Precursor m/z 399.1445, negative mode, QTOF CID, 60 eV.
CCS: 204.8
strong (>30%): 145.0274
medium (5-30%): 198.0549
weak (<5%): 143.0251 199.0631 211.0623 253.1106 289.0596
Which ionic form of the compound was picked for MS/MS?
[M-H]-
Monoisotopic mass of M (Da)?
400.1511
Identify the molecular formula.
C21H19F3N4O
Fragment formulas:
253.1106 C14H13N4O-; 145.0274 C7H4F3-
Functional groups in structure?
amide; benzene ring; trifluoromethyl
Identify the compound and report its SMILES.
O=C(Nc1ccc(-c2nnc3n2CCCCC3)cc1)c1ccc(C(F)(F)F)cc1
